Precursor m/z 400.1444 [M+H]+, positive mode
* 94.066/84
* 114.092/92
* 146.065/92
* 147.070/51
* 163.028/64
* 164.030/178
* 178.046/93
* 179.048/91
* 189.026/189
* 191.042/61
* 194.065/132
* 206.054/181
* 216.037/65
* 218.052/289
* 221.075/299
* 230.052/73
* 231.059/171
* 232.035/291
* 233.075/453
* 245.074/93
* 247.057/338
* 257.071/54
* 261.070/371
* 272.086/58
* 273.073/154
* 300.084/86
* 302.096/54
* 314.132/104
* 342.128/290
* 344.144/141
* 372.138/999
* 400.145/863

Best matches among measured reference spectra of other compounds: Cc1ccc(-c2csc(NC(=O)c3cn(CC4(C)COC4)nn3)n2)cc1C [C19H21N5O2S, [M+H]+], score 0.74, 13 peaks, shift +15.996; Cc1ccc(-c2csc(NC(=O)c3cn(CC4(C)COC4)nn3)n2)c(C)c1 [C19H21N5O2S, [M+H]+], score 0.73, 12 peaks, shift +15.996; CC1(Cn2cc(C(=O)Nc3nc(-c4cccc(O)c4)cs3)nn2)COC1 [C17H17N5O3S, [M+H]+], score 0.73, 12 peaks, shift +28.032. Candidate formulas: C19H27ClNO4P (+1.3 ppm), C19H21N5O3S (+1.5 ppm), C12H21F3N7O3P (-6.1 ppm), C18H26ClF4NS (-9.9 ppm), C19H24F2NO4P (-10.0 ppm); 134 CHNOPSFCl formulas within 10 ppm. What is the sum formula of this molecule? C19H21N5O3S. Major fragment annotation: 231.059 C12H11N2OS+; 221.075 C11H13N2OS+; 218.052 C9H8N5S+. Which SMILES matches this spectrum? COc1ccc(C)cc1-c1csc(NC(=O)c2cn(CC3(C)COC3)nn2)n1. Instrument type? Bruker timsTOF Pro 2. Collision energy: 20/40/60 eV combined. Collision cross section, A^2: 202.6.
